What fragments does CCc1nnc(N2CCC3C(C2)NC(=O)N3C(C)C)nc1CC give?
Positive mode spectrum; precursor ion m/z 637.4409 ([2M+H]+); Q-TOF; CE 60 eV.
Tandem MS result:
# Major (> 30 %)
319.2249 [C16H27N6O+]
# Moderate (5–30 %)
277.1771 [C13H21N6O+],260.1512 [C13H18N5O+],217.1439 [C12H17N4+]
# Minor (≤ 5 %)
291.2194,209.1393
Ion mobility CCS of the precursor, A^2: 242.0
